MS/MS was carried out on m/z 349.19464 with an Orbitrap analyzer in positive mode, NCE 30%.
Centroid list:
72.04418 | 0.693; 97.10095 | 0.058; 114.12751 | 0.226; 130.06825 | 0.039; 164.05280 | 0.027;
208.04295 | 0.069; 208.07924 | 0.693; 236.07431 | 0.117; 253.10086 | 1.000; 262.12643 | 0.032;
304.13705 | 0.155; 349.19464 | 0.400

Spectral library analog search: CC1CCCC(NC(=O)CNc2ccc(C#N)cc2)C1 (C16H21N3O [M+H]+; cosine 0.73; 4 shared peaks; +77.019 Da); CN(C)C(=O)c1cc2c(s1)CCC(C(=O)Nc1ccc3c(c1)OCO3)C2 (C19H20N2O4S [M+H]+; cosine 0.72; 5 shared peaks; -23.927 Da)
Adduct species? [M+H]+
Mass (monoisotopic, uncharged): 348.1871
Which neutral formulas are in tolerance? C19H28N2O2S (+0.6 ppm), C12H28N8S2 (-1.4 ppm), C16H29FN2O3S (-2.7 ppm), C16H26F2N2O4 (+3.7 ppm), C18H33ClO2S (-4.6 ppm); 19 CHNOPSFCl formulas within 5 ppm
Based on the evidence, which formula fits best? C19H28N2O2S
Which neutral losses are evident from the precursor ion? C2H7N (dimethylamine or ethylamine) to 304.13705
Connectivity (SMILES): CN(C)C(=O)c1cc2c(s1)CCC(C(=O)NC1CCCCCC1)C2
Name: N5-CYCLOHEPTYL-N2,N2-DIMETHYL-4,5,6,7-TETRAHYDRO-1-BENZOTHIOPHENE-2,5-DICARBOXAMIDE
